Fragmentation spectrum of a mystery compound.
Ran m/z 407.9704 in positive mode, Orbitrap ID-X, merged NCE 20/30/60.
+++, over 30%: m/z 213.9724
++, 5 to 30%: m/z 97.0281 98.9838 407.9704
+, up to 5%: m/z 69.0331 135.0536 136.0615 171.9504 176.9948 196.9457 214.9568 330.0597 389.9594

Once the [M+H]+ adduct is accounted for, M = 407.9704 - 1.0073 = 406.9631 Da.
Elemental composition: C10H11BrN5O6P, +0.2 ppm, RDBE 8.
Proposed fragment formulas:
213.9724 C5H5BrN5+, loss of C5H7O6P
176.9948 C5H6O5P+, loss of C5H6BrN5O
136.0615 C5H6N5+, loss of C5H6BrO6P; protonated adenine
135.0536 C5H5N5+, loss of C5H7BrO6P
98.9838 H4O4P+, loss of C10H8BrN5O2
97.0281 C5H5O2+, loss of C5H7BrN5O4P
69.0331 C4H5O+, loss of C6H7BrN5O5P
So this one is 8-Br-cAMP, C10H11BrN5O6P, with SMILES Nc1ncnc2c1nc(Br)n2C1OC2COP(=O)(O)OC2C1O.
Chemical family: Nucleosides, nucleotides, and analogues > Purine nucleotides > Cyclic purine nucleotides
